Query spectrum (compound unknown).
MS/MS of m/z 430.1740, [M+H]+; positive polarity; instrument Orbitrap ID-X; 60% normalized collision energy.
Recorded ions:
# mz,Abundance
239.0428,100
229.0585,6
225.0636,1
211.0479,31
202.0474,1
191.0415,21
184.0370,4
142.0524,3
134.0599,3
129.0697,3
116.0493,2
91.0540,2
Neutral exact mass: 429.1664. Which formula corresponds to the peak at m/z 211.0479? C10H6F3N2+. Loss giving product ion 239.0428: C12H17NO. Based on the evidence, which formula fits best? C23H22F3N3O2. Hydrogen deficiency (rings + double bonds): 13. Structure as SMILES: O=C(c1ccc(-n2ccc(C(F)(F)F)n2)cc1)N1CCC(C(O)c2ccccc2)CC1.
